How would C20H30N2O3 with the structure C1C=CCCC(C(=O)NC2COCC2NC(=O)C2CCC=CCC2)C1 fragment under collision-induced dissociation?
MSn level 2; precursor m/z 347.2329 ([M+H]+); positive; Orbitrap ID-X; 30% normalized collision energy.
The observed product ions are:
95.0851;100(C7H11+) 103.0864;9(C4H11N2O+) 123.0803;6(C8H11O+) 140.1070;9(C8H14NO+) 207.1489;71(C12H19N2O+) 208.1331;7(C12H18NO2+) 225.1595;60(C12H21N2O2+) 226.1435;17 347.2323;9(C20H31N2O3+)
